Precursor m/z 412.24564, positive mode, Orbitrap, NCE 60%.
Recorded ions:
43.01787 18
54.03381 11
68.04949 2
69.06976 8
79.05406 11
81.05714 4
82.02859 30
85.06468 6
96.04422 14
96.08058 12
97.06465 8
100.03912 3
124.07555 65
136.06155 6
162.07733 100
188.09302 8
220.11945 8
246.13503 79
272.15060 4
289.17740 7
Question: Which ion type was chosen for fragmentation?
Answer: [M+H]+
Question: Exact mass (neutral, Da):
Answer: 411.2383
Question: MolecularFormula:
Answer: C21H29N7O2
Question: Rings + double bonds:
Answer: 11
Question: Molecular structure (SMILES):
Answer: CC(C)c1ocnc1CN1CCN(c2ncnc3c2ncn3CC2CCCO2)CC1
Question: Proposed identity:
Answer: 9-[(oxolan-2-yl)methyl]-6-(4-{[5-(propan-2-yl)-1,3-oxazol-4-yl]methyl}piperazin-1-yl)-9H-purine
